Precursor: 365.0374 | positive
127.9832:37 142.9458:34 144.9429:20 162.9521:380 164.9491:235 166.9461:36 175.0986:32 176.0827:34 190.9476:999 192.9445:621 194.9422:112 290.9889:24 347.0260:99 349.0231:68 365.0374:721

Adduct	[M+H]+
Candidate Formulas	C16H11Cl2FN4O (+2.0 ppm), C13H17ClN2O4S2 (-4.7 ppm), C10H18ClFN2O5S2 (-7.8 ppm); 174 CHNOPSFCl formulas within 10 ppm
Formula	C16H11Cl2FN4O
Fragments	347.0260 C16H10Cl2FN4+; 190.9476 C7H2Cl2FO+; 162.9521 C6H2Cl2F+; 127.9832 C6H2ClF+
Smiles	Cc1nc(NC(=O)c2cc(F)c(Cl)cc2Cl)n(-c2ccccc2)n1
Instrument	Bruker timsTOF Pro 2
Collision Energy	20/40/60 eV combined
Ccs	176.8
